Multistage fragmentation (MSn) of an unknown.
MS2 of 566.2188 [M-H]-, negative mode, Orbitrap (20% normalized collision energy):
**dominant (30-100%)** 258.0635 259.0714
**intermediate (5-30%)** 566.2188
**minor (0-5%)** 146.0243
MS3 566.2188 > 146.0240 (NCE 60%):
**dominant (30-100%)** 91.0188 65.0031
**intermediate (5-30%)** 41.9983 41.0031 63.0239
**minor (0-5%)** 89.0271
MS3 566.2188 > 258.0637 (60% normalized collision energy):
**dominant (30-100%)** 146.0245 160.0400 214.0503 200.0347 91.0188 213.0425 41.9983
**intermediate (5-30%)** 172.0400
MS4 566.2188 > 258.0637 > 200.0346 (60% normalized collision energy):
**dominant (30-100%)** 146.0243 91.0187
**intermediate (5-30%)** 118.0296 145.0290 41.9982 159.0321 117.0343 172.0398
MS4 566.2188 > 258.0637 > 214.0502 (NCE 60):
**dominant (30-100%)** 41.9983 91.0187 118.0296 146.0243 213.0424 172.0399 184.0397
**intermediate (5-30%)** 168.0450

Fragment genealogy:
C32H29FN5O4- -(C24H25FN4O2)-> C8H4NO2-
Formula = C32H30FN5O4
Name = Mezigdomide
Smiles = N#Cc1ccc(N2CCN(Cc3ccc(COc4cccc5c4CN(C4CCC(=O)NC4=O)C5=O)cc3)CC2)c(F)c1
